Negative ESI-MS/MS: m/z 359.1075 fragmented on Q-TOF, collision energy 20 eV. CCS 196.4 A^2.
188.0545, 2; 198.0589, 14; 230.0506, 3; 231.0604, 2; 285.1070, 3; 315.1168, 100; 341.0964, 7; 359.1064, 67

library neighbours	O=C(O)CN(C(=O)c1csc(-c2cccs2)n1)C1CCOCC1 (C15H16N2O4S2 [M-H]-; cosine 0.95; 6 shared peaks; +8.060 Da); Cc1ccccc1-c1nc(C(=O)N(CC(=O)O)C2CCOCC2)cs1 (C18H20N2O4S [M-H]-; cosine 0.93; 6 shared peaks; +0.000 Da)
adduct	[M-H]-
formula	C18H20N2O4S
precursor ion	C18H19N2O4S-
neutral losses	H2O (water) to 341.0964, CO2 (carbon dioxide) to 315.1168
rdbe	10
smiles	Cc1ccc(-c2nc(C(=O)N(CC(=O)O)C3CCOCC3)cs2)cc1
name	2-{1-[2-(4-methylphenyl)-1,3-thiazol-4-yl]-N-(oxan-4-yl)formamido}acetic acid
